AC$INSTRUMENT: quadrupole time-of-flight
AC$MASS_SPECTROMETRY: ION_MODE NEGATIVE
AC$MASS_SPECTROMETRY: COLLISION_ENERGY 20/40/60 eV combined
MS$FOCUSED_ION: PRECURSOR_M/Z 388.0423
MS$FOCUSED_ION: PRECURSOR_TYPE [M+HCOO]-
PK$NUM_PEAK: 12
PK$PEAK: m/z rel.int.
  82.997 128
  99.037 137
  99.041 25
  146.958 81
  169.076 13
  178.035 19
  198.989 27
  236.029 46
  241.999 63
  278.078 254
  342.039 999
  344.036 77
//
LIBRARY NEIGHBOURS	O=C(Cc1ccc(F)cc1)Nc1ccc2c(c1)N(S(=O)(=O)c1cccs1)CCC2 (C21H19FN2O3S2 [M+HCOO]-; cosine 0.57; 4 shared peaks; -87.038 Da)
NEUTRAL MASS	343.0461
CANDIDATE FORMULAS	C10H15ClF5NO2S (+2.6 ppm), C12H10FN3O8 (-3.2 ppm), C15H12ClF2NO4 (+5.3 ppm), C13H14FN3O3S2 (-5.7 ppm), C19H9N3O2S (+7.4 ppm); 111 CHNOPSFCl formulas within 10 ppm
FORMULA	C13H14FN3O3S2
RDBE	8
SMILES	c12ccsc1S(=O)(=O)C(C)CC2NC(=O)c1n[nH]c(C)c1F
